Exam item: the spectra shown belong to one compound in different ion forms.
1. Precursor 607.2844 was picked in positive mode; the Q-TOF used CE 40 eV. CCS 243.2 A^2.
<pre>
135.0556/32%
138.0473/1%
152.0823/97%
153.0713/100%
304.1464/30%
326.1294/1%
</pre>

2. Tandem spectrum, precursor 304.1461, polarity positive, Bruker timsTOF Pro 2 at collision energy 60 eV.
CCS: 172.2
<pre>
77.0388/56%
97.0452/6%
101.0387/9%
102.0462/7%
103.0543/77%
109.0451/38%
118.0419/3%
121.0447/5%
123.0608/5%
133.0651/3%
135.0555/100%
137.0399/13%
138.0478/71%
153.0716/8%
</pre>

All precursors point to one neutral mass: 303.1386 from 607.2844 as [2M+H]+, 303.1388 from 304.1461 as [M+H]+.
Molecular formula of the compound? C16H18FN3O2. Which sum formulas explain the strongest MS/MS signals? from the [2M+H]+ precursor, 153.0713 C9H10FO+; 152.0823 C7H10N3O+; 135.0556 C7H7N2O+. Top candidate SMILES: COc1ccc(F)cc1C(C)NC(=O)c1cc2n(n1)CCC2.
